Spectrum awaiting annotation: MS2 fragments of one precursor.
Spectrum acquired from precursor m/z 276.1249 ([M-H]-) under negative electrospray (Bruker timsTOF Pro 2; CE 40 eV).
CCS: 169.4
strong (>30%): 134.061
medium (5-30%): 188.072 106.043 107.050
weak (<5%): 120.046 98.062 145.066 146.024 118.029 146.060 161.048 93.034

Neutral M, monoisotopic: 277.1314
Precursor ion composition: C15H18NO4-
List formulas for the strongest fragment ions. 188.072 C11H10NO2-; 134.061 C8H8NO-; 106.043 C7H6O-
How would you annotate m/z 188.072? C11H10NO2-
From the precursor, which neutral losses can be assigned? C4H8O2 (C4H8O2) to 188.072
Which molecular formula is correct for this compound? C15H19NO4
Unsaturation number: 7
Functional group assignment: carboxylic acid, amide, benzene ring
Can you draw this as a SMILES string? c1ccc(OCC)c(CN(C)C(=O)C2(C(=O)O)CC2)c1
